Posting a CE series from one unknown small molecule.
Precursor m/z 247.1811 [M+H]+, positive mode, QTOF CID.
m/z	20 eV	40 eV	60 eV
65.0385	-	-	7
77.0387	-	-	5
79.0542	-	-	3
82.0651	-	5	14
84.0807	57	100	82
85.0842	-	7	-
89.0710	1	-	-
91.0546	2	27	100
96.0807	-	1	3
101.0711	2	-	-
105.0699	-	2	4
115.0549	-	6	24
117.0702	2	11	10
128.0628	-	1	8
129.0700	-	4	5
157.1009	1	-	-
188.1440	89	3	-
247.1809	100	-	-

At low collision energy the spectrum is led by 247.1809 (C15H23N2O+); at high energy, 91.0546 (C7H7+) takes over.
Which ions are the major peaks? 188.1440 C13H18N+, 117.0702 C9H9+, 115.0549 C9H7+, 91.0546 C7H7+, 84.0807 C5H10N+, 82.0651 C5H8N+
Formula: C15H22N2O
SMILES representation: CNC(=O)CN1CCCC1CCc1ccccc1
